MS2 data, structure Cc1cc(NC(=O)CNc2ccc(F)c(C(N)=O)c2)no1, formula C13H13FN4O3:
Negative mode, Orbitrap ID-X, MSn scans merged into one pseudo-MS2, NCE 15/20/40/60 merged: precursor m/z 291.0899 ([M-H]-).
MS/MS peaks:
41.0144 5 CHN2-
41.9984 15 CNO-
67.0301 3 C3H3N2-
82.0172 10 C3H2N2O-
97.0407 100 C4H5N2O-
98.0360 3
149.0521 7 C8H6FN2-
190.0547 6
192.0579 4 C9H7FN3O-
206.0734 41 C10H9FN3O-
248.0839 91 C12H11FN3O2-
249.0791 7 C11H10FN4O2-
291.0904 2 C13H12FN4O3-
